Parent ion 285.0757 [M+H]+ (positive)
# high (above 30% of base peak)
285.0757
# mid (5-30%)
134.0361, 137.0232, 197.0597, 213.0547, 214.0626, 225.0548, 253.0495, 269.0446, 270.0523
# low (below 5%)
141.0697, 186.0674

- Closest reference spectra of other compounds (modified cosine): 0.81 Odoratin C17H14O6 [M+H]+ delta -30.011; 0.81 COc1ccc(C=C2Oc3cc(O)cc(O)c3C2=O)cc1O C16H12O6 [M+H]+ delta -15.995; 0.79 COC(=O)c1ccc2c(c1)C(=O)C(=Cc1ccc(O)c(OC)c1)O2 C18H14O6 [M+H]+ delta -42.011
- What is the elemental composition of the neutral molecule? C16H12O5
- What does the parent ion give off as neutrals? CH3 (a methyl radical) to 270.0523; CH4O (methanol) to 253.0495
- What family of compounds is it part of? Phenylpropanoids and polyketides > Isoflavonoids
- Which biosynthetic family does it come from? Shikimates and Phenylpropanoids; Isoflavonoids
- Substructures: phenol; methoxy; benzene ring
- What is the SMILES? COc1cc(-c2coc3cc(O)ccc3c2=O)ccc1O
- Give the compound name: 3'-Methoxydaidzein
- Which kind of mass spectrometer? Orbitrap ID-X
- Collision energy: NCE 20/45/60 merged
